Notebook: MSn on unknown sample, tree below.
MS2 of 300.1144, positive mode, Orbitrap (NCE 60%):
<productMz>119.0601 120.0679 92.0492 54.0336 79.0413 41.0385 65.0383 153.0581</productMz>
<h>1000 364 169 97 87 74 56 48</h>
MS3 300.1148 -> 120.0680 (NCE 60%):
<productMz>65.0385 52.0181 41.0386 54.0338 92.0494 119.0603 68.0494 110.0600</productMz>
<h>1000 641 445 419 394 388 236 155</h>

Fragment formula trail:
C16H15FN3O2+ -(C9H7FNO2)-> C7H8N2+
1. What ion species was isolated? [M+H]+
2. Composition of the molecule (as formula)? C16H14FN3O2
3. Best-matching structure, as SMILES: O=C(c1ccnc(C2CC2)n1)N1CCOc2cccc(F)c21
